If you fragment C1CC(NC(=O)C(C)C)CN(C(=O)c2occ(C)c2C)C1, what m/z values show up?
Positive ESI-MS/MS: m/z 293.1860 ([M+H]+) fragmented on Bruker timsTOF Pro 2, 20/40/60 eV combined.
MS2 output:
big peaks (over 30%): 123.045; 197.129; 206.119; 293.186
mid-size peaks (5 to 30%): 84.082; 127.087; 223.145; 224.138
small peaks (up to 5%): 154.123
